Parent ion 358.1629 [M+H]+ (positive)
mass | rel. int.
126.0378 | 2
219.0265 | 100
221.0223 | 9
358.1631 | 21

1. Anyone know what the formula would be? C16H27N3O2S2
2. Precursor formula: C16H28N3O2S2+
3. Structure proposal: Cc1cnc(CCN(C)S(=O)(=O)N2CCC3CCCCC3C2)s1
4. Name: N-methyl-N-[2-(5-methyl-1,3-thiazol-2-yl)ethyl]-decahydroisoquinoline-2-sulfonamide
5. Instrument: Bruker timsTOF Pro 2
6. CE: 20 eV
7. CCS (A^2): 184.0
